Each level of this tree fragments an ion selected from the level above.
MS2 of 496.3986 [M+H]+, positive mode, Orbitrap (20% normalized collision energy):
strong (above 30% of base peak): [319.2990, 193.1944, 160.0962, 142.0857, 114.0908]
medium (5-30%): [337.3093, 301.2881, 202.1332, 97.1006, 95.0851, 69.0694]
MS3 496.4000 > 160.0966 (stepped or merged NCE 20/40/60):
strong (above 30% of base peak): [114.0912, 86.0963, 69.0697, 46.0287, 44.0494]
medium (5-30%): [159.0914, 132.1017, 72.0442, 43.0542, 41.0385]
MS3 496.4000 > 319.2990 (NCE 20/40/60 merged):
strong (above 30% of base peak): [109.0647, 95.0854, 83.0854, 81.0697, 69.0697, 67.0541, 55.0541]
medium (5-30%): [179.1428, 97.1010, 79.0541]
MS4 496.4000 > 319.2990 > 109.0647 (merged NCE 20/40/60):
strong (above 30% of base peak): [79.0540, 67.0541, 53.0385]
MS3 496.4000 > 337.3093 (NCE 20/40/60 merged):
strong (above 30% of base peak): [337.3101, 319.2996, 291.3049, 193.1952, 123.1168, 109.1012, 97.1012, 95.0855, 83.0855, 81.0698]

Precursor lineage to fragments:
C29H54NO5+ -(C22H40O2)-> C7H14NO3+
C29H54NO5+ -(C7H15NO4)-> C22H39O+ -(C15H30)-> C7H9O+
C29H54NO5+ -(C7H13NO3)-> C22H41O2+
Based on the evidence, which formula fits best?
C29H53NO5
Can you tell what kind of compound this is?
Carboxylic acids and derivatives / Amino acids, peptides, and analogues
Suggested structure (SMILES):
CCCCCCCCCCCC(CC1OC(=O)C1CCCCCC)OC(=O)C(CC(C)C)NC=O
What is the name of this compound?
orlistat
